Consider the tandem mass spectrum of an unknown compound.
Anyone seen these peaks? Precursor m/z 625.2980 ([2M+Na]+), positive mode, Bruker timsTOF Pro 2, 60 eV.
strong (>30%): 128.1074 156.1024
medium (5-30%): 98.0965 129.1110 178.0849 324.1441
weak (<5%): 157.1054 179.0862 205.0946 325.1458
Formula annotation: C15H19N5O2. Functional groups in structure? ester; methoxy; tertiary amine; benzene ring; piperidine. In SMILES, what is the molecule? COC(=O)C1CCCCN1Cc1nnnn1-c1ccccc1.
